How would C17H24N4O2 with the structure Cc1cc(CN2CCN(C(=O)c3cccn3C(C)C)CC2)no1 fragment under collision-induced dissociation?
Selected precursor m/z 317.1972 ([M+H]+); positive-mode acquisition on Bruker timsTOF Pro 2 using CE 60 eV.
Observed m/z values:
136.076 : 5 = C8H10NO+
94.029 : 100 = C5H4NO+
66.035 : 7 = C4H4N+
Ion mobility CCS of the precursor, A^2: 181.9
